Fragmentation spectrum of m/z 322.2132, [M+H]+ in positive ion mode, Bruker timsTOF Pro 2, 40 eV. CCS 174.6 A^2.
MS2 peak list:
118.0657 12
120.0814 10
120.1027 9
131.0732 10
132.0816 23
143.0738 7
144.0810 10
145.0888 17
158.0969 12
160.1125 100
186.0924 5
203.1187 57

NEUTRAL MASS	321.2052
PRECURSOR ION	C17H28N3O3+
FRAGMENTS	203.1187 C12H15N2O+; 160.1125 C11H14N+; 132.0816 C9H10N+
FORMULA	C17H27N3O3
RDBE	6
GROUPS	alcohol; methoxy; aniline nitrogen; urea; benzene ring
SMILES	COCCC(CO)NC(=O)NCC1CCN(C)c2ccccc21
